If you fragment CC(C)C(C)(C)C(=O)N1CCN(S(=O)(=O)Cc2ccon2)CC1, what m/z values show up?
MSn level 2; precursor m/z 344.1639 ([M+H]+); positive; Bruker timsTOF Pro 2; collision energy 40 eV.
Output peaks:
85.077 ... 29 <C4H9N2+>; 85.101 ... 100 <C6H13+>; 86.084 ... 17 <C4H10N2+>; 87.092 ... 71 <C4H11N2+>; 99.092 ... 9; 232.076 ... 16 <C8H14N3O3S+>
Ion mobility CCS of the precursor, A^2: 178.2
